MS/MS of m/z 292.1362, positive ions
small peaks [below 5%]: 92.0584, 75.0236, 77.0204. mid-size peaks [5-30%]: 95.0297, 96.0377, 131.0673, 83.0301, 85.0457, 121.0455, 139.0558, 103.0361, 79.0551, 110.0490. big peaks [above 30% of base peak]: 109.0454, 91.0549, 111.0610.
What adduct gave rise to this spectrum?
[M+H]+
Determine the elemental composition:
C13H19F2NO4
DBE:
4
What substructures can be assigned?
lactone; amide; alcohol
Translate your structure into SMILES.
CC1(NC(=O)C(F)(F)C2(O)CCCCC2)CCOC1=O
Which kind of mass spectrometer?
Bruker timsTOF Pro 2
Collision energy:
60 eV
Collision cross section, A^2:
161.9
